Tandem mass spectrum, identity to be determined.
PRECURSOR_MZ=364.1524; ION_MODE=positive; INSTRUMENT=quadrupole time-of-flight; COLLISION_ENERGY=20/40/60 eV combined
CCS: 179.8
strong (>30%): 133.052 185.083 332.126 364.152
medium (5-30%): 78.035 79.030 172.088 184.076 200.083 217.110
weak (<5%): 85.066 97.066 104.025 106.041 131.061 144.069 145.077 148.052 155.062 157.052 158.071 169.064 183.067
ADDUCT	[M+H]+
FORMULA	C18H17N7O2
SMILES	COC1(c2nc(-c3ccccn3)no2)CCN(c2nccnc2C#N)CC1
